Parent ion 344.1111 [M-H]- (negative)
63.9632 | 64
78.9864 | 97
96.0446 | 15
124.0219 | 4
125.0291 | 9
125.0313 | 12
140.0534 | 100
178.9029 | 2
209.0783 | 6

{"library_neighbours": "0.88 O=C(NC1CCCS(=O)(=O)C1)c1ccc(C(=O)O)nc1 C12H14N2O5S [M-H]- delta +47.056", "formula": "C14H23N3O3S2", "smiles": "CC(NC(=O)NC1CCS(=O)(=O)C1)c1nc(C(C)(C)C)cs1", "instrument": "Bruker timsTOF Pro 2", "collision_energy": "40 eV", "ccs": "190.3"}
